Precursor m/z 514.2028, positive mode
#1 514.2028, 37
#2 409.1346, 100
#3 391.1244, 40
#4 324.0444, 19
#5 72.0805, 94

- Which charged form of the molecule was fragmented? [M+H]+
- what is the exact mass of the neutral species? 513.1947
- Molecular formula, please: C27H27N7O2S
- Note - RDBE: 18
- Putative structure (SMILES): c1ccc2c(c1)sc1c(C(=O)NCc3cnc(C)cn3)c(=O)c3ccc(N4CCCN(C)CC4)nc3n12
- Which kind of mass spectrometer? Orbitrap ID-X
- Collision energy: stepped or merged NCE 20/30/60
